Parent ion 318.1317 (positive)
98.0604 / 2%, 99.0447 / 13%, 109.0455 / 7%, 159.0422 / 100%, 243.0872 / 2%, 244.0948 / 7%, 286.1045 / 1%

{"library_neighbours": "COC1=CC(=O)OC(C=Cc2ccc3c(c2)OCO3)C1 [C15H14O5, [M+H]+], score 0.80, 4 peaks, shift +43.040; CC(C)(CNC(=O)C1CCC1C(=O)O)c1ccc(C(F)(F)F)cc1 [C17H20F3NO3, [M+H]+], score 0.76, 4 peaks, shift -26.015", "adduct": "[M+H]+", "formula": "C15H18F3NO3", "smiles": "COC(=O)CC1CN(Cc2ccccc2C(F)(F)F)CCO1", "instrument": "Bruker timsTOF Pro 2", "collision_energy": "40 eV", "ccs": "164.0"}
